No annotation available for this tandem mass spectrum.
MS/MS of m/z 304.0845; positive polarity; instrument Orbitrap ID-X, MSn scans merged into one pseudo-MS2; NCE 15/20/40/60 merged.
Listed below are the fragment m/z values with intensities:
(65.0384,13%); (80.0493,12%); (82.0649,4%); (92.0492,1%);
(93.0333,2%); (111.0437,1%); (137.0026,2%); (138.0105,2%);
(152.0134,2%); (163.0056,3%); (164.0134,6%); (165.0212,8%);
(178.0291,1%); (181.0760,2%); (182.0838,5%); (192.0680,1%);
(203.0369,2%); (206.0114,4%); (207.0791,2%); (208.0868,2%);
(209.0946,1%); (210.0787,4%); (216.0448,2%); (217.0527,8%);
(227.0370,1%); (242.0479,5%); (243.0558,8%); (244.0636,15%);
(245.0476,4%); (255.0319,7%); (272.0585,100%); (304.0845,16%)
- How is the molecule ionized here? [M+H]+
- So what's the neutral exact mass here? 303.0775
- Which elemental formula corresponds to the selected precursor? C15H15ClN3O2+
- Assign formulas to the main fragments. 272.0585 C14H11ClN3O+; 255.0319 C14H8ClN2O+; 244.0636 C13H11ClN3+; 242.0479 C13H9ClN3+; 210.0787 C10H13ClN3+; 165.0212 C8H6ClN2+; 80.0493 C5H6N+; 65.0384 C5H5+
- How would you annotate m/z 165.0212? C8H6ClN2+
- Which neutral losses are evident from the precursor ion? CH4O (methanol) to 272.0585
- Molecular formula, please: C15H14ClN3O2
- Index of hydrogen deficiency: 10
- Please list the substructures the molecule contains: methoxy; benzene ring; furan; pyrimidine; aryl chloride
- Enter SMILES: COC(CNc1ncnc2ccc(Cl)cc12)c1ccco1
